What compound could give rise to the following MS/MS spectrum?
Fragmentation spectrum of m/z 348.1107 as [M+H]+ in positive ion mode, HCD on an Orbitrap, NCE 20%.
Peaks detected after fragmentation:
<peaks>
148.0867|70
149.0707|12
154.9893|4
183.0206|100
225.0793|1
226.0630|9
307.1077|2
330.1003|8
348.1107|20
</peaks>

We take [M+H]+, so the intact neutral weighs 348.1107 - 1.0073 = 347.1034 Da.
Elemental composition C17H18ClN3O3 (-0.7 ppm, RDBE 10), picked from 34 formulas within 5 ppm.
Annotated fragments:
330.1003 C17H17ClN3O2+, loss of water (H2O)
226.0630 C11H13ClNO2+, loss of C6H6N2O
183.0206 C9H8ClO2+, loss of C8H11N3O
154.9893 C7H4ClO2+, loss of C10H15N3O
149.0707 C8H9N2O+, loss of C9H10ClNO2
148.0867 C8H10N3+, loss of C9H9ClO3
Each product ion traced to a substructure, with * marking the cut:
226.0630 *CCNC(=O)c1ccc(OCC)c(Cl)c1
183.0206 *C(=O)c1ccc(OCC)c(Cl)c1
154.9893 *Oc1ccc(C(*)=O)cc1Cl
149.0707 *CCNC(=O)c1ccccn1
Identified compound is N-{2-[(3-chloro-4-ethoxybenzoyl)amino]ethyl}-2-pyridinecarboxamide; C17H18ClN3O3; CCOc1ccc(C(=O)NCCNC(=O)c2ccccn2)cc1Cl
